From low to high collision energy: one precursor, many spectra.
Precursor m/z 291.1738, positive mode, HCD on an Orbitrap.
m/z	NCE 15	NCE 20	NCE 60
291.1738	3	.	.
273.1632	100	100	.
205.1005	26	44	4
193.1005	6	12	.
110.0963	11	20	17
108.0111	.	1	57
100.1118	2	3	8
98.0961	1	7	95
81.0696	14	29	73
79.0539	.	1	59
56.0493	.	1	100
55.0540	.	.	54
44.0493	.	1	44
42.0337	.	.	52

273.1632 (C13H25N2O2S+) rules the low-energy spectrum, and 56.0493 (C3H6N+) rules the high-energy one.
How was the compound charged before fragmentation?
[M+H]+
Which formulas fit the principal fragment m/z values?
273.1632 C13H25N2O2S+; 205.1005 C8H17N2O2S+; 193.1005 C7H17N2O2S+; 110.0963 C7H12N+; 108.0111 C2H6NO2S+; 98.0961 C6H12N+; 81.0696 C6H9+; 79.0539 C6H7+
Write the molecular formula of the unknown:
C13H26N2O3S
Annotated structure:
CC1CCN(S(=O)(=O)N(C)CC2(O)CCCC2)CC1
